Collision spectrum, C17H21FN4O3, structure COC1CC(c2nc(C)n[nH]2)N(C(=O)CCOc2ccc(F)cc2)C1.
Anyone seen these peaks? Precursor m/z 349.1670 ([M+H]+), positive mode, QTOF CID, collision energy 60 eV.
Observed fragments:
134.072 (100), 84.057 (96, C3H6N3+), 95.030 (53, C6H4F+), 110.072 (32), 125.041 (26, C7H6FO+), 97.046 (26, C6H6F+), 100.076 (11, C5H10NO+), 78.035 (10), 93.045 (6), 68.051 (6, C4H6N+), 75.024 (5), 151.099 (5), 74.061 (4, C3H8NO+), 74.016 (4), 77.040 (4), 149.083 (3)
CCS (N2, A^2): 175.9
